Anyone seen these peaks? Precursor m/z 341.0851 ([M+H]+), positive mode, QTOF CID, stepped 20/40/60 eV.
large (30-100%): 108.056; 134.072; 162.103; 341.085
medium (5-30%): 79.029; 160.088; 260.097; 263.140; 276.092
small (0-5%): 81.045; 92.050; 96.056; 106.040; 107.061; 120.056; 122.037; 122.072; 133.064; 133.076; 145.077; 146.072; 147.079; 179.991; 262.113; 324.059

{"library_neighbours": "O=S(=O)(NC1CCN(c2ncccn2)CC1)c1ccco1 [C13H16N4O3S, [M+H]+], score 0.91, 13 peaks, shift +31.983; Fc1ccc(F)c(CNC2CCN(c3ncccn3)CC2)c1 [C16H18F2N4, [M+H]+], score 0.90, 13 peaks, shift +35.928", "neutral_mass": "340.0776", "formula": "C12H16N6O2S2", "rdbe": "8", "smiles": "S(N)(=O)(=O)c1cnc(NC2CCN(c3ncccn3)CC2)s1"}
